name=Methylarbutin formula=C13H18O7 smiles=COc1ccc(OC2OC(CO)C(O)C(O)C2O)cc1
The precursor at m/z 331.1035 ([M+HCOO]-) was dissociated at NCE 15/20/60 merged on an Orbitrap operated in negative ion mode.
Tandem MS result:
44.9978 100 CHO2-
59.0136 5 C2H3O2-
71.0136 2 C3H3O2-
101.0242 4 C4H5O3-
108.0217 3 C6H4O2-
113.0242 4 C5H5O3-
161.0451 28 C6H9O5-
285.0974 13 C13H17O7-
331.1029 4
